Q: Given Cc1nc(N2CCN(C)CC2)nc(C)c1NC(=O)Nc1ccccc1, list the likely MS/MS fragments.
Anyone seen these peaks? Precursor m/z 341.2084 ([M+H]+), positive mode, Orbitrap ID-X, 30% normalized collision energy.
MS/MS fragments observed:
peak_list:
  - [84.0806, 29, "C5H10N+"]
  - [191.0924, 999, "C9H11N4O+"]
  - [248.1504, 193, "C12H18N5O+"]
  - [284.1506, 529, "C15H18N5O+"]
  - [341.2078, 252, "C18H25N6O+"]
